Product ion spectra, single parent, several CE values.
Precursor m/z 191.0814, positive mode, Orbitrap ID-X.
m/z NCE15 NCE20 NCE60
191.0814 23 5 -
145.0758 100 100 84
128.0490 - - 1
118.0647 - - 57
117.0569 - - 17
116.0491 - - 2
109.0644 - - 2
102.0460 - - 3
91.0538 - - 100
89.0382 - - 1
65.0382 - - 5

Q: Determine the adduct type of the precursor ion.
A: [M+H]+
Q: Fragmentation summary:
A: 145.0758 C9H9N2+
Q: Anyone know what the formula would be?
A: C10H10N2O2
Q: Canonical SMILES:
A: Cn1nc(CC(=O)O)c2ccccc21
